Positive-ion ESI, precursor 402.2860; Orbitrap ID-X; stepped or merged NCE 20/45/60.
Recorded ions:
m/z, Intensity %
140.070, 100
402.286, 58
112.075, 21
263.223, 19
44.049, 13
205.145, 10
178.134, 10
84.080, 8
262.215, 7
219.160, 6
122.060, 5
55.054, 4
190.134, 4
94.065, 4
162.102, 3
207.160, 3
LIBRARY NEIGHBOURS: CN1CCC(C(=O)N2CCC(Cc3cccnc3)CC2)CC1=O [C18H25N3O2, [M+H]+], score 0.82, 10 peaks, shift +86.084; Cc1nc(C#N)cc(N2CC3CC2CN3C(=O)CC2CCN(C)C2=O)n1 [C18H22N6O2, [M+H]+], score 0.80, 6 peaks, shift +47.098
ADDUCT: [M+H]+
CANDIDATE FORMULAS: C22H43NOS2 (+0.3 ppm), C22H35N5O2 (-0.9 ppm), C17H36ClN9 (+1.3 ppm), C21H39NO6 (+2.5 ppm); 11 CHNOPSFCl formulas within 5 ppm
FORMULA: C22H35N5O2
FRAGMENTS: 263.223 C15H27N4+; 219.160 C12H19N4+; 205.145 C11H17N4+; 178.134 C10H16N3+; 140.070 C7H10NO2+; 112.075 C6H10NO+; 84.080 C5H10N+; 44.049 C2H6N+
DIAGNOSTIC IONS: 84.080 = tetrahydropyridinium (piperidine type)
SMILES: Cc1cc(CN(CC(C)C)C(=O)C2CCN(C)C(=O)C2)nc(N2CCCCC2)n1
